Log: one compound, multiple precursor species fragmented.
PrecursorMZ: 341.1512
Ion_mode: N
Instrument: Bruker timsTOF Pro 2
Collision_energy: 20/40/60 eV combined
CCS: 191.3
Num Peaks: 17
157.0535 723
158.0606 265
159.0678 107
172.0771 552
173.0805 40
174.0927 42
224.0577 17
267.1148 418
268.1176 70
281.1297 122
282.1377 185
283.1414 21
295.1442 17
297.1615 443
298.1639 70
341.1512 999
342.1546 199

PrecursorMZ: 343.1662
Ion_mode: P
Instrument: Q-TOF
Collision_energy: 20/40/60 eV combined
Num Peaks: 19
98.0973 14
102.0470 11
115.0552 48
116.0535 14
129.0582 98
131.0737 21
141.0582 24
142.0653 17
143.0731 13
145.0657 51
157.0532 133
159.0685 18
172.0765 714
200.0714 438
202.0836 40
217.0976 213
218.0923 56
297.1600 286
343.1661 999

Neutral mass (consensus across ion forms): 342.1585 from 341.1512 as [M-H]-; 342.1589 from 343.1662 as [M+H]+
Which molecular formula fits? C19H22N2O4
Fragment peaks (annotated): from the [M-H]- precursor, 297.1615 C18H21N2O2-; 282.1377 C17H18N2O2-; 267.1148 C16H15N2O2-; 172.0771 C11H10NO-; 157.0535 C10H7NO-
Any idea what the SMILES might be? COc1ccc2nc(C)c(C(=O)NC3(C(=O)O)CCCCC3)cc2c1
